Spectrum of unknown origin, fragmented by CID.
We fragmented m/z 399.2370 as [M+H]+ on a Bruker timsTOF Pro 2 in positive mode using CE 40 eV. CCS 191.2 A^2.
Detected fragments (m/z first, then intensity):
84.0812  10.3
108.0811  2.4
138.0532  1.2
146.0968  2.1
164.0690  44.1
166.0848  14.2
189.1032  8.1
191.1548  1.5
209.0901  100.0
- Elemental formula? C20H29F3N4O
- Enter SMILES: CN(c1ccccc1)C1CCN(C(=O)NCC2CCN(CC(F)(F)F)C2)CC1
